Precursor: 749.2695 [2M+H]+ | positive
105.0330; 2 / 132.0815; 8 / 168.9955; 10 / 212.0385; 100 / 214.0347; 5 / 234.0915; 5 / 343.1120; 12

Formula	C19H22N2O4S
Groups	amide, methoxy, sulfonamide, benzene ring
Name	3-(3-methoxy-1,2,3,4-tetrahydroquinoline-1-carbonyl)-N,N-dimethylbenzene-1-sulfonamide
Smiles	COC1Cc2ccccc2N(C(=O)c2cccc(S(=O)(=O)N(C)C)c2)C1
Instrument	Bruker timsTOF Pro 2
Collision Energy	60 eV
Ccs	259.0
